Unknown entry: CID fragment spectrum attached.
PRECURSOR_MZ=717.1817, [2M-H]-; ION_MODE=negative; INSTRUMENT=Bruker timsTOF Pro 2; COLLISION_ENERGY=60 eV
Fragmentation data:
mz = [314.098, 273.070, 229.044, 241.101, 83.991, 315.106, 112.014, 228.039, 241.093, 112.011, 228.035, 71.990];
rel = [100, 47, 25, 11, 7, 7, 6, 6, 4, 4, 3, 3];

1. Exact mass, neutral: 359.0940
2. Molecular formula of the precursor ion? C34H33N6O8S2-
3. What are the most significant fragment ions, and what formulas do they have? 229.044 C12H9N2OS-; 112.011 C4H4N2S-; 83.991 C3H2NS-
4. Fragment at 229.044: C12H9N2OS-
5. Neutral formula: C17H17N3O4S
6. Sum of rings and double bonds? 11
7. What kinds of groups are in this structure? carboxylic acid; amide; lactam; benzene ring; thiazole
8. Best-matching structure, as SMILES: O=C(NCc1nc(C(=O)O)cs1)c1cccc(CN2CCCC2=O)c1
